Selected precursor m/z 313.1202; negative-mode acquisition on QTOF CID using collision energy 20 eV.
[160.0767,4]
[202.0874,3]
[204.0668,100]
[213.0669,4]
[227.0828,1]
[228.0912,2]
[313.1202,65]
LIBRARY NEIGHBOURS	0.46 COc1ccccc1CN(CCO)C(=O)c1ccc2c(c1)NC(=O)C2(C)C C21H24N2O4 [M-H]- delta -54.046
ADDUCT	[M-H]-
NEUTRAL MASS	314.1267
CANDIDATE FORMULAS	C17H18N2O4 (+2.6 ppm), C15H23FN2S2 (-3.8 ppm), C11H23ClN2O6 (+9.6 ppm); 48 CHNOPSFCl formulas within 10 ppm
FORMULA	C17H18N2O4
SMILES	CC(Cc1ccc(NC(=O)c2cc(C3CC3)no2)cc1)C(=O)O
NAME	3-[4-(3-cyclopropyl-1,2-oxazole-5-amido)phenyl]-2-methylpropanoic acid
